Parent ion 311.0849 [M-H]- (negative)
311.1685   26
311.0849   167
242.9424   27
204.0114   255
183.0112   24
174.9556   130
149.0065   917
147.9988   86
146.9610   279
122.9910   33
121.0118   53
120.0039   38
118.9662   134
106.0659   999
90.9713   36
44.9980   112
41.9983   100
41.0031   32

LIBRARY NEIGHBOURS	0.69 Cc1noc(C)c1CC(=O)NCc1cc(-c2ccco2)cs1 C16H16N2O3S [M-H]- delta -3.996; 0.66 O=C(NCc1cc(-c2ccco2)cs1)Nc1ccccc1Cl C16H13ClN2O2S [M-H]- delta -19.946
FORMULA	C17H16N2O2S
SMILES	Cc1ccccc1NC(=O)NCc1cc(-c2ccoc2)cs1
INSTRUMENT	Orbitrap ID-X, MSn scans merged into one pseudo-MS2
COLLISION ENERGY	merged NCE 15/20/30/40/60
